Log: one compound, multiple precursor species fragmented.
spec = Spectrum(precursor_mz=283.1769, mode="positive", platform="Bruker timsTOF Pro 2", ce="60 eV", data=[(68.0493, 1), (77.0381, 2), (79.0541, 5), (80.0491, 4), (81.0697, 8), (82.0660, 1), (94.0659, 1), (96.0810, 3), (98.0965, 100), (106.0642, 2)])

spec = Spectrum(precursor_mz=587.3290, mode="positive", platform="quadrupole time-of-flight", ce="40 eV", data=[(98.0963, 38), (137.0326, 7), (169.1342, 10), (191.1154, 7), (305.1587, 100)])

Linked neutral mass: 282.1696 from 283.1769 as [M+H]+, 282.1699 from 587.3290 as [2M+Na]+
What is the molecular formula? C13H22N4O3
Determine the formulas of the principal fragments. from the [2M+Na]+ precursor, 305.1587 C13H22N4NaO3+; 191.1154 C9H16N2NaO+; 169.1342 C9H17N2O+; 137.0326 C4H6N2NaO2+; 98.0963 C6H12N+
Candidate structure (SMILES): CCNC(=O)N1CCCCCC1c1noc(COC)n1
